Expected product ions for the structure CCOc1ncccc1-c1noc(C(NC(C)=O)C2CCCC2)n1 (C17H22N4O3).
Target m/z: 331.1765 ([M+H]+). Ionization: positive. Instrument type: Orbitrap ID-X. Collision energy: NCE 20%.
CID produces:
331.178: 2 = C17H23N4O3+
289.168: 3 = C15H21N4O2+
261.136: 2 = C13H17N4O2+
244.110: 8 = C13H14N3O2+
192.078: 3 = C9H10N3O2+
168.103: 2
164.083: 50 = C8H10N3O+
164.047: 6 = C7H6N3O2+
140.108: 100 = C8H14NO+
136.051: 19 = C6H6N3O+
98.097: 30 = C6H12N+
